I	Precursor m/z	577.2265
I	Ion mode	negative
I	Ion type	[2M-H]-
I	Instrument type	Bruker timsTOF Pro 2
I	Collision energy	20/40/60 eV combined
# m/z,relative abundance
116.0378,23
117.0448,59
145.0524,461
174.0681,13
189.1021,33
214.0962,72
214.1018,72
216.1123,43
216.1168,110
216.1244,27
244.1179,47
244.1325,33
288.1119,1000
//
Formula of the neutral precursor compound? C13H15N5O3
Precursor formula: C26H29N10O6-
Exercise: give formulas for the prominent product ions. 288.1119 C13H14N5O3-, 145.0524 C7H5N4-
Rings/DBs: 9
What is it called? 2-{N-propyl-1-[4-(1H-1,2,3,4-tetrazol-1-yl)phenyl]formamido}acetic acid
Give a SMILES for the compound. CCCN(CC(=O)O)C(=O)c1ccc(-n2cnnn2)cc1
